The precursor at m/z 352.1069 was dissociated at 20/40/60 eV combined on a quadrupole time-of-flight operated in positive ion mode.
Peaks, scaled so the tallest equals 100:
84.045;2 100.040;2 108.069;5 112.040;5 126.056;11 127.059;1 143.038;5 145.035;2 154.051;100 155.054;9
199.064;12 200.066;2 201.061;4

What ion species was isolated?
[M+H]+
What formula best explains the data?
C16H18ClN3O4
Translate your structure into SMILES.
CCC(=O)Nc1ccc(Cl)c(NC(=O)CCN2C(=O)CCC2=O)c1
